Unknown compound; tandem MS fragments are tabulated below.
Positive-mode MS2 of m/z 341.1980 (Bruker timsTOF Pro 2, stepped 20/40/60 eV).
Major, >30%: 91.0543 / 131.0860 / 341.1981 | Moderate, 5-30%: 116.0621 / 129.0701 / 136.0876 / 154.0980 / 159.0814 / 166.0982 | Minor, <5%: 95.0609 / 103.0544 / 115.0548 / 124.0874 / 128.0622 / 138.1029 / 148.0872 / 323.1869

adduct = [M+H]+
formula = C19H24N4O2
smiles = c1ccc(C)c(C2(C(=O)NCC3CCOC3c3nnc(C)[nH]3)CC2)c1
name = N-{[(2S,3S)-2-(5-methyl-4H-1,2,4-triazol-3-yl)oxolan-3-yl]methyl}-1-(2-methylphenyl)cyclopropane-1-carboxamide
